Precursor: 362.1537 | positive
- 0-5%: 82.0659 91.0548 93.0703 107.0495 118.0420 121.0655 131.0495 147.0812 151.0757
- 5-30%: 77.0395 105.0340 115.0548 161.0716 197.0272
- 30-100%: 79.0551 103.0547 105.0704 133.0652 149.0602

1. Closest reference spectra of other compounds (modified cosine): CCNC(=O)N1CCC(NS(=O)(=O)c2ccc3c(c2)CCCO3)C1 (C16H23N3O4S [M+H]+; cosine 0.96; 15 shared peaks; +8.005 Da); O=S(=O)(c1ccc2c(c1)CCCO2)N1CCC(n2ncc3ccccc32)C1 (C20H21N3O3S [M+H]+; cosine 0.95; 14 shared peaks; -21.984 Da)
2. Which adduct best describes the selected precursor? [M+H]+
3. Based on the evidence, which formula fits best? C18H23N3O3S
4. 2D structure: Cc1cnn(C2CCCN(S(=O)(=O)c3ccc4c(c3)CCCO4)C2)c1
5. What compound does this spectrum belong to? 1-(3,4-dihydro-2H-1-benzopyran-6-sulfonyl)-3-(4-methyl-1H-pyrazol-1-yl)piperidine
6. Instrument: Bruker timsTOF Pro 2
7. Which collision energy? 60 eV
8. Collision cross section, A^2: 185.7
